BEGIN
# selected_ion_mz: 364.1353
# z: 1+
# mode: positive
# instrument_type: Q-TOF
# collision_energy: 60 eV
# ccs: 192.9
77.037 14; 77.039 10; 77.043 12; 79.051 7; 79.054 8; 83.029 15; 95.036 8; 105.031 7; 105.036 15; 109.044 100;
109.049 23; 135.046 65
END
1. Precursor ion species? [M+Na]+
2. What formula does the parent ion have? C17H24FNNaO3S+
3. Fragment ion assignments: 109.044 C7H6F+, 105.031 C5H6NaO+, 95.036 C5H5NO+, 79.054 C6H7+, 77.039 C6H5+
4. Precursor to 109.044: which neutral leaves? C10H18NNaO3S
5. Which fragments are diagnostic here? 109.044 = fluorobenzyl, 77.039 = phenyl
6. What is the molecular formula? C17H24FNO3S
7. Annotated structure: CC(C(=O)NCC1CCCCC1)S(=O)(=O)Cc1ccc(F)cc1
